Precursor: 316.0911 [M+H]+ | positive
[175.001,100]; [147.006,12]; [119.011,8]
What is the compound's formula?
C13H12F3N3O3
Putative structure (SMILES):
CCC(NC(=O)c1cc(F)c(F)c(O)c1F)c1noc(C)n1
Exam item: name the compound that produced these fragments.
2,4,5-trifluoro-3-hydroxy-N-[1-(5-methyl-1,2,4-oxadiazol-3-yl)propyl]benzamide
Instrument:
Bruker timsTOF Pro 2
Energy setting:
40 eV
Collision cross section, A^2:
165.3
